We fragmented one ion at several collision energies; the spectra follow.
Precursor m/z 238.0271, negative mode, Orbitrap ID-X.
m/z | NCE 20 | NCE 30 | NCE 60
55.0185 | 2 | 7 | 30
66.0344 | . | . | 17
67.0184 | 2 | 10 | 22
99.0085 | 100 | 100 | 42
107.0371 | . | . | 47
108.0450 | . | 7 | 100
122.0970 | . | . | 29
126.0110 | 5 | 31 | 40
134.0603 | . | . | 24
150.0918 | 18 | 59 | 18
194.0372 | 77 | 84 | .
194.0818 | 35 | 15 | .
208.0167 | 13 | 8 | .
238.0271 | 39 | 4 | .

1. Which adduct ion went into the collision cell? [M-H]-
2. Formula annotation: C11H10ClNO3
3. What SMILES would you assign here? O=C(O)C1CC(=O)N(c2cccc(Cl)c2)C1
4. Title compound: 1-(3-chlorophenyl)-5-oxopyrrolidine-3-carboxylic acid
